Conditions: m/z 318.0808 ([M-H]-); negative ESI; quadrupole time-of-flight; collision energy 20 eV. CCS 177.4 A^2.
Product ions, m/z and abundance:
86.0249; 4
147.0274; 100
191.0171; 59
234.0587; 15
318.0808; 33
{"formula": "C16H17NO4S", "precursor_ion": "C16H16NO4S-", "fragments": "234.0587 C12H12NO2S-, 147.0274 C9H7S-, 86.0249 C3H4NO2-", "smiles": "Cc1c(C(=O)N2CCOC(CC(=O)O)C2)sc2ccccc12"}
